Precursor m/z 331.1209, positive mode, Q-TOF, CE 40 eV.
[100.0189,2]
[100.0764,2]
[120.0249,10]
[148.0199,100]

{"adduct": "[M+H]+", "candidate_formulas": "C10H21Cl2FN6O (-0.5 ppm), C10H23ClN4O4S (+2.3 ppm), C16H15FN4O3 (+2.4 ppm), C14H20FN2O4P (-2.6 ppm); 67 CHNOPSFCl formulas within 10 ppm", "formula": "C16H15FN4O3", "precursor_ion": "C16H16FN4O3+", "fragments": "148.0199 C8H3FNO+, 120.0249 C7H3FN+", "smiles": "c1cc(C(=O)N2CCOC(C)C2c2nc(C)no2)cc(C#N)c1F"}
